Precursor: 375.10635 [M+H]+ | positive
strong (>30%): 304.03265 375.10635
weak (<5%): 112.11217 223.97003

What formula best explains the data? C17H24Cl2N2OS. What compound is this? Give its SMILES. CN(C(=O)Cc1cc(Cl)sc1Cl)C1CCCCC1N1CCCC1. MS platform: Orbitrap ID-X. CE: NCE 20.
